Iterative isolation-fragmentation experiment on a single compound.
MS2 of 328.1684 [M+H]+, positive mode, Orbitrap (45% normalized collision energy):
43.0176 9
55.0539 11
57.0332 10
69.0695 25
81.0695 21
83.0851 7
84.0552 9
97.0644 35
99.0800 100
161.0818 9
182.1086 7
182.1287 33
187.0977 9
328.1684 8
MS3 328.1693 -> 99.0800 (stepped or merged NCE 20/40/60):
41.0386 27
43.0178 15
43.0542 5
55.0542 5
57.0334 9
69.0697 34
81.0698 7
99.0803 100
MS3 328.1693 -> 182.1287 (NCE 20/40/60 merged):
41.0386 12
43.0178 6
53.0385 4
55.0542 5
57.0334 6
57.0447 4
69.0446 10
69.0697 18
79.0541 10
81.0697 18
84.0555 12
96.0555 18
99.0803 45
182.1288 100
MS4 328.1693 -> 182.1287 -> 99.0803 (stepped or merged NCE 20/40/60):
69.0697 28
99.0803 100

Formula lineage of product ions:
C15H26N3O3S+ -(C9H15N3O2S)-> C6H11O+
C15H26N3O3S+ -(C6H10O2S)-> C9H16N3O+ -(C3H5N3)-> C6H11O+
{"formula": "C15H25N3O3S", "smiles": "O=S(=O)(Nc1cnn(CC2CCOCC2)c1)C1CCCCC1"}
